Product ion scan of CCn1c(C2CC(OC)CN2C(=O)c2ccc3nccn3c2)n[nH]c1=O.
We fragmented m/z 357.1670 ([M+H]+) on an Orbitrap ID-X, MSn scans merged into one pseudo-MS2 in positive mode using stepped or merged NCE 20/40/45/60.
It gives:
strong (>30%): 117.0446 [C7H5N2+] 119.0603 [C7H7N2+] 145.0395 [C8H5N2O+] 147.0551 [C8H7N2O+] 357.1665 [C17H21N6O3+]
medium (5-30%): 63.0228 90.0337 118.0524 [C7H6N2+]
